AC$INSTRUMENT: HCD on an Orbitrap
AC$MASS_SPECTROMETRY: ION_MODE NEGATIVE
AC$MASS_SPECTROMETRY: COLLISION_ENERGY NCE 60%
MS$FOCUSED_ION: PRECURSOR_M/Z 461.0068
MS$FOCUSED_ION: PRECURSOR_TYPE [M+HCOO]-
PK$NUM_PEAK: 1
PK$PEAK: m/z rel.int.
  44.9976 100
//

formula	C18H11BrF2N4O
smiles	O=c1c2cnn(-c3ccc(Br)cc3)c2ncn1Cc1ccc(F)c(F)c1
name	1-(4-bromophenyl)-5-(3,4-difluorobenzyl)-1,5-dihydro-4H-pyrazolo[3,4-d]pyrimidin-4-one
